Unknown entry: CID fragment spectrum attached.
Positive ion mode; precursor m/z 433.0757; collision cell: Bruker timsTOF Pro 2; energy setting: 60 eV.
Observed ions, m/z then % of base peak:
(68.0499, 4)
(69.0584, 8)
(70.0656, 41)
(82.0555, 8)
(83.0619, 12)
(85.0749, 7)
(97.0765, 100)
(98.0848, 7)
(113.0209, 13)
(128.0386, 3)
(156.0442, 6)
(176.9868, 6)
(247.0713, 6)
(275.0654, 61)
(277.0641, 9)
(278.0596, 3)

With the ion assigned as [M+Na]+, the free molecule has mass 433.0757 - 22.9892 = 410.0865.
formula_candidates=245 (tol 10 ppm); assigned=C17H16F2N4O4S; error=+1.1 ppm; rdbe=11
Here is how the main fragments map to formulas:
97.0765 C5H9N2+, loss of C12H7F2N2NaO4S
85.0749 C4H9N2+, loss of C13H7F2N2NaO4S
83.0619 C4H7N2+, loss of C13H9F2N2NaO4S
70.0656 C4H8N+, loss of C13H8F2N3NaO4S
69.0584 C4H7N+, loss of C13H9F2N3NaO4S
Fragment-to-structure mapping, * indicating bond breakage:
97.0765 *CN1CCN(*)CC1
85.0749 *N1CCN(*)CC1
83.0619 *N1CCN(*)CC1
Candidate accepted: O=S(=O)(c1cc(F)ccc1F)N1CCN(Cc2nc(-c3ccco3)no2)CC1, C17H16F2N4O4S.
